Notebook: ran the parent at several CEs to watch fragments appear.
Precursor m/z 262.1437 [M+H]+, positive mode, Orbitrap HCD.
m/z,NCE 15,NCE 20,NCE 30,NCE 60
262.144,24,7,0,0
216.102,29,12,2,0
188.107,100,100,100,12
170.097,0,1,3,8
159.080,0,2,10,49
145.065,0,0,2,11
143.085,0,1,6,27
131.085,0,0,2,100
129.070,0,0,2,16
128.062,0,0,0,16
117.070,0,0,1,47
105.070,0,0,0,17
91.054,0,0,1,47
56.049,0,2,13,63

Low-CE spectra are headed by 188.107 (C12H14NO+); high-CE spectra are headed by 131.085 (C10H11+).
Peak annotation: 216.102 C13H14NO2+, 188.107 C12H14NO+, 159.080 C11H11O+, 145.065 C10H9O+, 143.085 C11H11+, 131.085 C10H11+, 129.070 C10H9+, 128.062 C10H8+. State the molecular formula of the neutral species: C15H19NO3. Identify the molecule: Ethyl 2-(2-methyl-5-oxo-3-phenylpyrrolidin-1-yl)acetate. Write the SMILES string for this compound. CCOC(=O)CN1C(=O)CC(c2ccccc2)C1C.
